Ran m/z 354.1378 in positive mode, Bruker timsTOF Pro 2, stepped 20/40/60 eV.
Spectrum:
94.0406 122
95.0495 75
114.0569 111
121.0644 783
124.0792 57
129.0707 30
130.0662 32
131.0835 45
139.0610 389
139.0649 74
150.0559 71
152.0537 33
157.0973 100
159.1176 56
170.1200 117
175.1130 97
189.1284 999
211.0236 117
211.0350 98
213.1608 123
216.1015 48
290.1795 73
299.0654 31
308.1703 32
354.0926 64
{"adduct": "[M+H]+", "formula": "C17H23NO5S", "groups": "carboxylic acid, sulfonamide, benzene ring, piperidine", "smiles": "O=C(O)CC1CCCCN1S(=O)(=O)CCc1ccc2c(c1)CCO2"}
